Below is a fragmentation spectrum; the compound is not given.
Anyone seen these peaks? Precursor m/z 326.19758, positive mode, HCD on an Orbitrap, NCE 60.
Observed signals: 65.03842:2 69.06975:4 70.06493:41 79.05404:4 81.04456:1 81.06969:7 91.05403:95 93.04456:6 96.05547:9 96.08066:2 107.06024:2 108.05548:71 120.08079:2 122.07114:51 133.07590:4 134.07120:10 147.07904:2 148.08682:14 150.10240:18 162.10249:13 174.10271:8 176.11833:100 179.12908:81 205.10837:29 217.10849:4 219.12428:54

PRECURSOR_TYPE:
[M+H]+
Determine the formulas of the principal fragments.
219.12428 C11H15N4O+, 205.10837 C10H13N4O+, 179.12908 C9H15N4+, 176.11833 C10H14N3+, 122.07114 C6H8N3+, 108.05548 C5H6N3+, 91.05403 C7H7+, 70.06493 C4H8N+
Which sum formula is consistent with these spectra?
C18H23N5O
Q: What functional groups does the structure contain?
aniline nitrogen, urea, benzene ring, piperidine, pyrimidine
SMILES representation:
O=C(NCc1ccccc1)NCC1CCN(c2ncccn2)CC1
